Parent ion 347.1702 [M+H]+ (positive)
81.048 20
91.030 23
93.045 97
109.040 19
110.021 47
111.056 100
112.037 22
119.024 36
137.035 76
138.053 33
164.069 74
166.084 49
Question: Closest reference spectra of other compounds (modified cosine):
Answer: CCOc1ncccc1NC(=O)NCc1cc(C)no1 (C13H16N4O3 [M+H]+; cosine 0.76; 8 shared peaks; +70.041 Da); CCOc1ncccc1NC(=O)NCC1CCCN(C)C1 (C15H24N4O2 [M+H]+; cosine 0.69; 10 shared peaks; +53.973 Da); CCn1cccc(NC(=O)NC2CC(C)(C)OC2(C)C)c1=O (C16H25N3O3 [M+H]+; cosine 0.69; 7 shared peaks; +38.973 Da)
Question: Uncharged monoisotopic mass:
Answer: 346.1617
Question: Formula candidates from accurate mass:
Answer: C12H23ClN8O2 (-0.9 ppm), C15H21F3N4O2 (+3.6 ppm), C9H24ClFN8O3 (-4.2 ppm), C20H24ClFN2 (+5.0 ppm), C15H27N2O5P (-8.2 ppm); 53 CHNOPSFCl formulas within 10 ppm
Question: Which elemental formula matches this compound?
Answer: C15H21F3N4O2
Question: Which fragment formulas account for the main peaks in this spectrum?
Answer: 166.084 C7H11F3N+; 164.069 C7H9F3N+; 138.053 C5H7F3N+; 137.035 C6H5N2O2+; 119.024 C6H3N2O+; 111.056 C5H7N2O+; 110.021 C3H3F3N+; 93.045 C5H5N2+
Question: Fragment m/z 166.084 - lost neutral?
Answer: C8H11N3O2
Question: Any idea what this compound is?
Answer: 1-(2-ethoxypyridin-3-yl)-3-{[1-(2,2,2-trifluoroethyl)pyrrolidin-3-yl]methyl}urea
Question: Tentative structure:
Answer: CCOc1ncccc1NC(=O)NCC1CCN(CC(F)(F)F)C1
Question: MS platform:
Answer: Bruker timsTOF Pro 2
Question: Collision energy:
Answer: 60 eV
Question: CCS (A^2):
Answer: 176.3
